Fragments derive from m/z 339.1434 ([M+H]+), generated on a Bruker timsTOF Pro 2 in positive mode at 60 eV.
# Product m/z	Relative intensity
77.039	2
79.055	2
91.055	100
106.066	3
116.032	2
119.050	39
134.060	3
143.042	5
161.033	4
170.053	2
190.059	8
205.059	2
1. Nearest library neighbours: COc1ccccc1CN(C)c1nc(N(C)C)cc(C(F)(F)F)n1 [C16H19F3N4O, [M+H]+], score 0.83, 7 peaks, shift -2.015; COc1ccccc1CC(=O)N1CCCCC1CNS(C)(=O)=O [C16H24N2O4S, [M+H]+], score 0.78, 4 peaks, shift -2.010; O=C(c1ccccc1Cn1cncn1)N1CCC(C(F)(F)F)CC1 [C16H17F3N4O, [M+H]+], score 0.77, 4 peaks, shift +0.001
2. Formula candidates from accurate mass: C15H24F2O4S (-0.6 ppm), C17H22O7 (-1.3 ppm), C16H17F3N4O (+2.0 ppm), C16H22F4OS (+10.0 ppm); 57 CHNOPSFCl formulas within 10 ppm
3. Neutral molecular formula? C16H17F3N4O
4. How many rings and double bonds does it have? 9
5. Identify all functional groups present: amide, benzene ring, pyrimidine, trifluoromethyl
6. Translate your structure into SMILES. CCNC(=O)c1cccc(CNc2nc(C)cc(C(F)(F)F)n2)c1
